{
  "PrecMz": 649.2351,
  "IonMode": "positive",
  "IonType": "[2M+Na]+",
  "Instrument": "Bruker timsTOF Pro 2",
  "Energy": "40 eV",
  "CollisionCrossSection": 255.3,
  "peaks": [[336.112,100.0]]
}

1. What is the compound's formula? C17H16FN3O2
2. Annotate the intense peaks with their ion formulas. 336.112 C17H16FN3NaO2+
3. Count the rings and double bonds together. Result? 11
